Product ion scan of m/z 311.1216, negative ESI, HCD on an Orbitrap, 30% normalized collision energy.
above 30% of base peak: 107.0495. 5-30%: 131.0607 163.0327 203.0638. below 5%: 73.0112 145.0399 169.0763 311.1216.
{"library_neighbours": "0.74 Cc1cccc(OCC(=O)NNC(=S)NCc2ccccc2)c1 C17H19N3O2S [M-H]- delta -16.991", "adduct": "[M-H]-", "candidate_formulas": "C15H18F2N2O3 (+1.0 ppm), C13H20F4N2S (+1.7 ppm), C18H20N2OS (-2.4 ppm); 21 CHNOPSFCl formulas within 5 ppm", "formula": "C18H20N2OS", "fragments": "203.0638 C11H11N2S-; 163.0327 C8H7N2S-; 131.0607 C8H7N2-; 107.0495 C7H7O-", "smiles": "Cc1cccc(OCCCSCc2nc3ccccc3[nH]2)c1"}
